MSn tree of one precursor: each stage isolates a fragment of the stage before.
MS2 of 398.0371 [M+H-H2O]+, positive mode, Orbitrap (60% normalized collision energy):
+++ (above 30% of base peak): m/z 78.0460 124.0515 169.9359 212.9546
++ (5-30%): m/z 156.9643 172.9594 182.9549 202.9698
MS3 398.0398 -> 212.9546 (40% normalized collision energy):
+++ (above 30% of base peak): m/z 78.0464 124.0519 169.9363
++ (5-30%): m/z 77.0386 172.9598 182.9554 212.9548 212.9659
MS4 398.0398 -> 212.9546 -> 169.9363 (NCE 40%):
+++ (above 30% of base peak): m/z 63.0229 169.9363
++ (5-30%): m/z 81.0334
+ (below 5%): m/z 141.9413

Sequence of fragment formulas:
C20H17BrNO3+ -(C12H11NO)-> C8H6BrO2+ -(C2H3O)-> C6H3BrO+
{"formula": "C20H18BrNO4", "smiles": "COc1ccc(Br)c(C(=O)NCC(O)c2ccc(-c3ccco3)cc2)c1"}
